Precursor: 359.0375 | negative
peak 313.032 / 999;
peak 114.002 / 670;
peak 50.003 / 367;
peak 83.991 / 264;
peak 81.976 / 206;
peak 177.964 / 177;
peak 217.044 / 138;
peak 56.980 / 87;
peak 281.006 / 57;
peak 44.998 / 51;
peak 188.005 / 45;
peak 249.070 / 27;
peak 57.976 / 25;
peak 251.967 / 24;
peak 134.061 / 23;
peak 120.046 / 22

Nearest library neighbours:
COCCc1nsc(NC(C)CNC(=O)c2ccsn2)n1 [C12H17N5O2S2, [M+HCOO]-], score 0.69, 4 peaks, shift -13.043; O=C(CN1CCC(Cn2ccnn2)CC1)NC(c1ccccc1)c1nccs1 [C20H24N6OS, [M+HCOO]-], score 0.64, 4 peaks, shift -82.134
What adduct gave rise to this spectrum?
[M+HCOO]-
Neutral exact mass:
314.0395
Candidate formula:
C12H14N2O4S2
Major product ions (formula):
313.032 C12H13N2O4S2-, 114.002 C4H4NOS-, 83.991 C3H2NS-
Mass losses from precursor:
CH2O2 (formic acid from the adduct) to 313.032
Give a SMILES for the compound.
c1(OC)nscc1S(=O)(=O)N(CC)c1cccc(O)c1
Instrument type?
Orbitrap ID-X, MSn scans merged into one pseudo-MS2
CE:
merged NCE 15/20/40/60
